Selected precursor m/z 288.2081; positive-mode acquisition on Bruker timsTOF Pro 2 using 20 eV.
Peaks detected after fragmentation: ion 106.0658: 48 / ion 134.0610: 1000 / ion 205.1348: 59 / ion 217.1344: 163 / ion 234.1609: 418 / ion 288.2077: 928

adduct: [M+H]+
formula: C17H25N3O
smiles: Cc1ccc(C(=O)N2CCC(NCC3CC3)CC2)c(C)n1
